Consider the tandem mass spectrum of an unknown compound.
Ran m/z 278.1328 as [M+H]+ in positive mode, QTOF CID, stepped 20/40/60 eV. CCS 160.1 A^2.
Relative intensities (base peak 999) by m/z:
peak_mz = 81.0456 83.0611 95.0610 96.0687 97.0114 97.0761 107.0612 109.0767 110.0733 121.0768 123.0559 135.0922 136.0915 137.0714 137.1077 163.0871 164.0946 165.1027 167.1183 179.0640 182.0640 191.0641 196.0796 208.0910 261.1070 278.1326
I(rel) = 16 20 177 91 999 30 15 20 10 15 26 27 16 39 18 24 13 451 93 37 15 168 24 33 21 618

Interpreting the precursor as [M+H]+ gives M = 278.1328 - 1.0073, i.e. 277.1255 Da.
Tolerance 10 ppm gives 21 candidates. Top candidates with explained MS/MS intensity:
C11H20FN3O2S -1.8 ppm, 89%
C14H19N3OS +2.3 ppm, 100%
C7H16FN9S +7.9 ppm, 70%
Fragment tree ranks C14H19N3OS first (+2.3 ppm, RDBE 7).
Main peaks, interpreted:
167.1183 C9H15N2O+, loss of C5H5NS
165.1027 C9H13N2O+, loss of C5H7NS
97.0114 C5H5S+, loss of C9H15N3O
96.0687 C5H8N2+, loss of C9H12NOS
95.0610 C5H7N2+, loss of C9H13NOS
Portions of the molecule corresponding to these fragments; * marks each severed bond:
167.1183 *C1CCCOC1c1nccn1C
165.1027 *C1CCCOC1c1nccn1C
97.0114 *Cc1ccsc1
96.0687 *C(*)c1nccn1C
Conclusion: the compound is Cn1ccnc1C1OCCCC1NCc1ccsc1, formula C14H19N3OS.
